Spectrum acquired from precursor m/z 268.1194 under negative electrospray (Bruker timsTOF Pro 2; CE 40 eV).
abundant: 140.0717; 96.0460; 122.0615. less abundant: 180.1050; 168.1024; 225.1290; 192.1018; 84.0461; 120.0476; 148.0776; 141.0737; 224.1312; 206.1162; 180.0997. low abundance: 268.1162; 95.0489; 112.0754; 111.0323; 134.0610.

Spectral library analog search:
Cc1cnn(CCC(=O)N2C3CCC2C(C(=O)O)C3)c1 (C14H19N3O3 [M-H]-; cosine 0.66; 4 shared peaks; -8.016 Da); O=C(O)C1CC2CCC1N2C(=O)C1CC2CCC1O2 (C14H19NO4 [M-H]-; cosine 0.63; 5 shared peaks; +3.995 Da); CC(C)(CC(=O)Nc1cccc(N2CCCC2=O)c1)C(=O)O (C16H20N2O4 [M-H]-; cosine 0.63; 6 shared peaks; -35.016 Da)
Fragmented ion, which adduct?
[M-H]-
Formulas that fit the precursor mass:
C9H15F4N5 (+1.2 ppm), C13H19NO5 (+1.3 ppm), C6H17ClFN9 (-4.7 ppm), C11H24FNOS2 (-6.2 ppm); 13 CHNOPSFCl formulas within 10 ppm
Molecular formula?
C13H19NO5
Fragment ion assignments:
192.1018 C11H14NO2-, 180.1050 C10H14NO2-, 168.1024 C9H14NO2-, 140.0717 C7H10NO2-, 122.0615 C7H8NO-, 120.0476 C7H6NO-, 96.0460 C5H6NO-, 84.0461 C4H6NO-
Translate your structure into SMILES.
COC1(C(=O)O)CCN(C(=O)C2CC3CCC2O3)C1
